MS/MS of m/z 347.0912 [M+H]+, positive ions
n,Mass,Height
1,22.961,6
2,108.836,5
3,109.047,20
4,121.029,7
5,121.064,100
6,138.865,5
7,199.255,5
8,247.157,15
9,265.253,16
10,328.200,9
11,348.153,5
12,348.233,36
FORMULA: C16H15ClN4O3
NAME: N-(2-chloro-4-methylphenyl)-2-(5-cyano-3-ethyl-2,6-dioxo-1,2,3,6-tetrahydropyrimidin-1-yl)acetamide
SMILES: CCn1cc(C#N)c(=O)n(CC(=O)Nc2ccc(C)cc2Cl)c1=O
INSTRUMENT: Bruker timsTOF Pro 2
COLLISION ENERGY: 20/40/60 eV combined
CCS: 198.8
